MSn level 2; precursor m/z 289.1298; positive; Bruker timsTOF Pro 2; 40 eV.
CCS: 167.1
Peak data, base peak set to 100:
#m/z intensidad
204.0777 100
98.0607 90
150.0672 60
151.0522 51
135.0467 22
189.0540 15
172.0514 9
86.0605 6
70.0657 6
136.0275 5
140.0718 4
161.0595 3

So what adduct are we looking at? [M+H]+
For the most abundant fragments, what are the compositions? 204.0777 C10H10N3O2+, 172.0514 C9H6N3O+, 150.0672 C7H8N3O+, 98.0607 C5H8NO+, 86.0605 C4H8NO+
Which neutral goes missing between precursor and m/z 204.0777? C4H7NO
Formula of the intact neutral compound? C14H16N4O3
Functional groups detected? lactam; methoxy; pyridine
Molecular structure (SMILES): COc1ccc(-c2noc(CCN3CCCC3=O)n2)cn1
